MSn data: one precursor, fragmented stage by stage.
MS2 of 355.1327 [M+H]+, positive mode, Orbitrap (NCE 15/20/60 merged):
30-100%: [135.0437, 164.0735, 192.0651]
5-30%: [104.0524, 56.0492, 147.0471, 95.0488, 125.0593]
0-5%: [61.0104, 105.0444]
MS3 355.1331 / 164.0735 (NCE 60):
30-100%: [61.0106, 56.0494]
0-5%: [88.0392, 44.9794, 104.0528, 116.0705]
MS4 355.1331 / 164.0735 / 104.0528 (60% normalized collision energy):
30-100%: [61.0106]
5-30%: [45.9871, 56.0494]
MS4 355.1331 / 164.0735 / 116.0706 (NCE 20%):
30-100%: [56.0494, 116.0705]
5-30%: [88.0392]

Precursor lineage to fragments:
C16H23N2O5S+, minus C10H9NO3 gives C6H14NO2S+, minus C2H4O2 gives C4H10NS+
C16H23N2O5S+, minus C10H9NO3 gives C6H14NO2S+, minus CH4S gives C5H10NO2+
formula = C16H22N2O5S
smiles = COC(=O)C(CCSC)NC(=O)CNC(=O)c1ccc(OC)cc1
name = methyl N-((4-methoxyphenyl)carbonyl)glycylmethioninate
